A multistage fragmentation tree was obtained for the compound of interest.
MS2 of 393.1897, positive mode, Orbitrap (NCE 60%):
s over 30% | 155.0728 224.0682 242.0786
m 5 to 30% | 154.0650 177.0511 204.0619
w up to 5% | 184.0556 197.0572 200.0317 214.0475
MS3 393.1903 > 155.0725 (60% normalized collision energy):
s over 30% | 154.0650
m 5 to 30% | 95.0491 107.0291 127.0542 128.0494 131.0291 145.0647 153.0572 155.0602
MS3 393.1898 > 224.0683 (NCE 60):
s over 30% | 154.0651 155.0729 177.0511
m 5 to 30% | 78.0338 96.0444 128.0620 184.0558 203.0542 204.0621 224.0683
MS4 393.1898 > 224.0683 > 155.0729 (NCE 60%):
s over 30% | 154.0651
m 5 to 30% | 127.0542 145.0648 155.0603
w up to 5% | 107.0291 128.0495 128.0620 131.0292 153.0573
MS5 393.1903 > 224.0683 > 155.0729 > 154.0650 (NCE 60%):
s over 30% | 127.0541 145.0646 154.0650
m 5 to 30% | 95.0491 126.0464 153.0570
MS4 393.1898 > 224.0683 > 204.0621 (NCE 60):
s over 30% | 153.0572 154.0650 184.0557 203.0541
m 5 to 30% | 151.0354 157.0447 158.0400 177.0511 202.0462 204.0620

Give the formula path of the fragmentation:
C20H24F3N4O+ -(C8H15N3O)-> C12H9F3N+ -(CF3)-> C11H9N+ -(H)-> C11H8N+
C20H24F3N4O+ -(C8H15N3O)-> C12H9F3N+ -(FH)-> C12H8F2N+
Q: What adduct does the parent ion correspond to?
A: [M+H]+
Q: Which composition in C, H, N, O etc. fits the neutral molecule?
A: C20H23F3N4O
Q: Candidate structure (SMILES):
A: C1CC(c2cn[nH]c2)CCN1C(=O)c1ccc(C(F)(F)F)cc1N1CCCC1
